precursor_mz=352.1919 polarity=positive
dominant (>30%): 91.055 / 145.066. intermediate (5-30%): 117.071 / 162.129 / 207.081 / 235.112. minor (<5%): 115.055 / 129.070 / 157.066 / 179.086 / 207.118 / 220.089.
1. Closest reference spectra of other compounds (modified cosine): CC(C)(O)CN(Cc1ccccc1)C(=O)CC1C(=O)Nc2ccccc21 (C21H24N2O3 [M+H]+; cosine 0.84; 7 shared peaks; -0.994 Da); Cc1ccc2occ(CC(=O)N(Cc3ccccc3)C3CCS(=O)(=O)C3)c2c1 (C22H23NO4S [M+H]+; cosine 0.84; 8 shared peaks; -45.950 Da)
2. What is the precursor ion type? [M+H]+
3. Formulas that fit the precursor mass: C22H25NO3 (+3.4 ppm), C12H23F2N7O3 (+4.5 ppm), C16H26N5O2P (+6.3 ppm); 36 CHNOPSFCl formulas within 10 ppm
4. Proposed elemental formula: C22H25NO3
5. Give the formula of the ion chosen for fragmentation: C22H26NO3+
6. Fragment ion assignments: 162.129 C11H16N+; 157.066 C11H9O+; 145.066 C10H9O+; 117.071 C9H9+; 115.055 C9H7+; 91.055 C7H7+
7. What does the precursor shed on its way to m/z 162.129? C11H10O3
8. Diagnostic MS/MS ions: 91.055 = benzyl/tropylium
9. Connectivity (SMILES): C(=O)(C(C)c1cc2ccccc2o1)N(Cc1ccccc1)CC(C)(C)O
10. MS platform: Bruker timsTOF Pro 2
11. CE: 40 eV
12. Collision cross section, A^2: 186.5
